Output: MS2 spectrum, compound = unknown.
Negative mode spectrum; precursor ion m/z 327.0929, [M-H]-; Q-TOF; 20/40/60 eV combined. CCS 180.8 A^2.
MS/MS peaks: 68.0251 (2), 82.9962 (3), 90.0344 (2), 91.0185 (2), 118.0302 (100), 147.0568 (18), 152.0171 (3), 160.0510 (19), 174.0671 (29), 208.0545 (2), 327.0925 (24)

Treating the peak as [M-H]- leaves a neutral of 327.0929 + 1.0073 = 328.1002 Da.
Taking C16H16N4O2S from the 74 candidates at 10 ppm (+2.4 ppm error, RDBE 11).
Top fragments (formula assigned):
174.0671 C9H8N3O-, loss of C7H7NOS
160.0510 C8H6N3O-, loss of C8H9NOS
118.0302 C7H4NO-, loss of C9H11N3OS
82.9962 C4H3S-, loss of C12H12N4O2
Substructures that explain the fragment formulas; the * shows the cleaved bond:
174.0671 *COc1ccccc1-c1nnc[nH]1
160.0510 *Oc1ccccc1-c1nnc[nH]1
82.9962 *c1cccs1
ID: CC(NC(=O)COc1ccccc1-c1nnc[nH]1)c1cccs1  FORMULA: C16H16N4O2S
